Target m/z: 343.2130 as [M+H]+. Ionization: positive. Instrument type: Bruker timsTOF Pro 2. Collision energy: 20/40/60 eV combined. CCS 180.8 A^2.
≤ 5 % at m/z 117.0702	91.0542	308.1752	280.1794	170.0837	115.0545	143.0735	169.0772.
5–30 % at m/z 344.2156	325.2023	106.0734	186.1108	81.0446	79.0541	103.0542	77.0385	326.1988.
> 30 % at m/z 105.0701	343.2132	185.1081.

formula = C19H26N4O2
smiles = NC(=O)CC1(O)CCCN(Cc2ccn(CCc3ccccc3)n2)C1
